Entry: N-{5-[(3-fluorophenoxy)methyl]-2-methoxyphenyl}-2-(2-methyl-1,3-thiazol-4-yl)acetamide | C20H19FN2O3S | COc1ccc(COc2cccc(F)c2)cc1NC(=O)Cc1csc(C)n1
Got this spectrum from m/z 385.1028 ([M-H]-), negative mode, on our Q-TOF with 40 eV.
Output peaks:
mz,intensity,formula
91.019,34,C6H3O-
111.026,999,C6H4FO-
147.032,199,C8H5NO2-
231.070,95,C13H10FNO2-
256.042,27,C14H7FNO3-
257.050,72,
259.055,131,C13H11N2O2S-
272.072,37,C15H11FNO3-
